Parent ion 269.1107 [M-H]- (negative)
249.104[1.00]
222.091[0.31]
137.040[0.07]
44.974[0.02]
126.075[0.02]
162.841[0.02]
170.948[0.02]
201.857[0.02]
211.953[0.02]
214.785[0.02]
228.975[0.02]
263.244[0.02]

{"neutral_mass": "270.1180", "formula": "C13H16F2N2O2", "fragments": "249.104 C13H14FN2O2-", "groups": "amide; alcohol; secondary amine; benzene ring; pyrrolidine; aryl fluoride", "smiles": "C1C(O)CNC1C(=O)NC(C)c1ccc(F)cc1F", "instrument": "Bruker timsTOF Pro 2", "collision_energy": "20 eV", "ccs": "169.4"}
